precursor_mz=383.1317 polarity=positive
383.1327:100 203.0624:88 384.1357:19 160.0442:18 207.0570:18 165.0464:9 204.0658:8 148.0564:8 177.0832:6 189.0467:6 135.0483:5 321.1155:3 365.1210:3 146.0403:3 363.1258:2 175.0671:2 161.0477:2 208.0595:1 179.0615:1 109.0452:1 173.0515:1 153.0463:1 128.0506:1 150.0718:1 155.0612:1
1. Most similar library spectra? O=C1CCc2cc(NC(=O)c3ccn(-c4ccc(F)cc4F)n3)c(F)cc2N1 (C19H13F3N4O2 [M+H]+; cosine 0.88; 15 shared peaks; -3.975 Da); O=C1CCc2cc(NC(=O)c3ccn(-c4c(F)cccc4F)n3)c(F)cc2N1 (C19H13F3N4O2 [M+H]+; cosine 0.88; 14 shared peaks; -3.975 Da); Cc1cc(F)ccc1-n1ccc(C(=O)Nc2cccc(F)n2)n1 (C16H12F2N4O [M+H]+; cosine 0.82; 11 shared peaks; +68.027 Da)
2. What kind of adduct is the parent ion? [M+H]+
3. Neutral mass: 382.1241
4. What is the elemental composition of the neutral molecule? C20H16F2N4O2
5. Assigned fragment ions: 365.1210 C20H15F2N4O+, 207.0570 C10H8FN2O2+, 165.0464 C8H6FN2O+
6. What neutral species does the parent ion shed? H2O (water) to 365.1210
7. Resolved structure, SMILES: Cc1cc(F)ccc1-n1ccc(C(=O)Nc2cc3c(cc2F)NC(=O)CC3)n1
8. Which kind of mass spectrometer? Bruker timsTOF Pro 2
9. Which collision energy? stepped 20/40/60 eV
10. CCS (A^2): 200.4
